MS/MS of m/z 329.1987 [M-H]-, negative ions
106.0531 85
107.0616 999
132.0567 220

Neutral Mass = 330.2056
Candidate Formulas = C18H26N4O2 (+1.2 ppm), C16H31N2O3P (-3.8 ppm), C13H26F4N4O (+5.2 ppm), C18H31FO2S (+9.4 ppm); 21 CHNOPSFCl formulas within 10 ppm
Formula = C18H26N4O2
Fragments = 132.0567 C7H6N3-; 107.0616 C6H7N2-; 106.0531 C6H6N2-
Smiles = O=C(NC1CCCN(C(=O)C2CCCC2)C1)c1c[nH]nc1C1CC1
Instrument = Bruker timsTOF Pro 2
Collision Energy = 60 eV
Ccs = 188.0
